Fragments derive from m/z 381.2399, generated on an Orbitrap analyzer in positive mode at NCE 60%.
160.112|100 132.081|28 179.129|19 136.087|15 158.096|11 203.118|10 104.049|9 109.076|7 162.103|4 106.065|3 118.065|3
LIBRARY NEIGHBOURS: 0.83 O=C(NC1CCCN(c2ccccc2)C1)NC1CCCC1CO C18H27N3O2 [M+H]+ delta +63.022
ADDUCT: [M+H]+
CANDIDATE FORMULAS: C21H28N6O (+0.4 ppm), C13H32N8O3S (+2.1 ppm), C18H29FN6O2 (-2.6 ppm), C19H38FO2PS (+3.2 ppm), C20H32N2O5 (+3.9 ppm); 22 CHNOPSFCl formulas within 5 ppm
FORMULA: C21H28N6O
PRECURSOR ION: C21H29N6O+
FRAGMENTS: 203.118 C12H15N2O+, 179.129 C9H15N4+, 160.112 C11H14N+, 158.096 C11H12N+, 136.087 C7H10N3+, 132.081 C9H10N+, 109.076 C6H9N2+, 104.049 C7H6N+
GROUPS: aniline nitrogen, urea, benzene ring, piperidine, piperazine, pyrimidine
SMILES: C1CN(c2ccnc(C)n2)CCN1C(=O)NC1CCCN(c2ccccc2)C1
